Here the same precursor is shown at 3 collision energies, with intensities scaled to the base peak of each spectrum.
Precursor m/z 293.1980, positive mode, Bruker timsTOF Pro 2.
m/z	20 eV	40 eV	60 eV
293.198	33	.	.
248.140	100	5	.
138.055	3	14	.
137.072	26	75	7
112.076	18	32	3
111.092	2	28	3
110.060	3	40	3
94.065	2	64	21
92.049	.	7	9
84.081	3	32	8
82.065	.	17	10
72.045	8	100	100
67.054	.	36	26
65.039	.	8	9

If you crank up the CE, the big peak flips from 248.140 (C13H18N3O2+) to 72.045 (C3H6NO+).
{"adduct": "[M+H]+", "fragments": "248.140 C13H18N3O2+, 137.072 C7H9N2O+, 112.076 C6H10NO+, 111.092 C6H11N2+, 110.060 C6H8NO+, 94.065 C6H8N+, 84.081 C5H10N+, 82.065 C5H8N+", "formula": "C15H24N4O2", "smiles": "CN(C)C(=O)N1CCC(c2nc(C3CC3(C)C)no2)CC1"}
